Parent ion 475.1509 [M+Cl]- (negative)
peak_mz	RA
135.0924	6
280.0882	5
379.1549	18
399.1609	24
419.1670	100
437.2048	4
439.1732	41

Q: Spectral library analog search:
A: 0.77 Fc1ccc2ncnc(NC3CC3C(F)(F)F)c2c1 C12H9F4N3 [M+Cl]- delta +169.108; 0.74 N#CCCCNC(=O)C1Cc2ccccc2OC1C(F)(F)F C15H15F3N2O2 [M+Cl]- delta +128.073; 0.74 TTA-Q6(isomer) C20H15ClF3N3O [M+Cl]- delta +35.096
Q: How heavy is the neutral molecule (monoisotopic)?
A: 440.1824
Q: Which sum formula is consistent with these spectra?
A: C24H23F3N4O
Q: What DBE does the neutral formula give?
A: 14
Q: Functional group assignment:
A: amide; benzene ring; pyridine; pyrrolidine; aryl fluoride
Q: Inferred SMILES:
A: CC(C)c1ccc(NC(=O)c2c(-c3cc(F)ccc3F)ccnc2N2CCC(F)C2)cn1
Q: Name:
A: Nav1.1 activator 1
Q: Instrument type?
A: Orbitrap ID-X, MSn scans merged into one pseudo-MS2
Q: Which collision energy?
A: merged NCE 15/20/40/60
